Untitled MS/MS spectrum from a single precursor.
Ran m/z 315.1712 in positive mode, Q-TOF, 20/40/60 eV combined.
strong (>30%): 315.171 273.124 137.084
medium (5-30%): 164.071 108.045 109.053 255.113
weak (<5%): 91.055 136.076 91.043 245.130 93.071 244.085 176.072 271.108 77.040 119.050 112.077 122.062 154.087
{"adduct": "[M+H]+", "formula": "C18H22N2O3", "smiles": "CCCc1cc(C(=O)Nc2ccc(OC(C)C)cc2)cc(=O)[nH]1", "name": "2-oxo-N-[4-(propan-2-yloxy)phenyl]-6-propyl-1,2-dihydropyridine-4-carboxamide"}
